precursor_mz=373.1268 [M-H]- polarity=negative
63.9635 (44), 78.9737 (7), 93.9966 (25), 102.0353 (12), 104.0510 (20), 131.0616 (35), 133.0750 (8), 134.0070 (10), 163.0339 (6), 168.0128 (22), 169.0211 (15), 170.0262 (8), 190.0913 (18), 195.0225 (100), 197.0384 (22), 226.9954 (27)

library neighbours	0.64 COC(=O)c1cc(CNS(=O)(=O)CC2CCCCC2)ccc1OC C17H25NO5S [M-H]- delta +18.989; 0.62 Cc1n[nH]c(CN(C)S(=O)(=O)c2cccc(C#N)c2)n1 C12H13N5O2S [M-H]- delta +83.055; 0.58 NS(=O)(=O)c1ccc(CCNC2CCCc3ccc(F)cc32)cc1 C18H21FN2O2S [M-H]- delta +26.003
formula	C16H26N2O4S2
groups	sulfonamide; benzene ring
smiles	CNS(=O)(=O)c1cccc(CNS(=O)(=O)CC2(C)CCCCC2)c1
instrument	Bruker timsTOF Pro 2
collision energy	60 eV
ccs	187.7
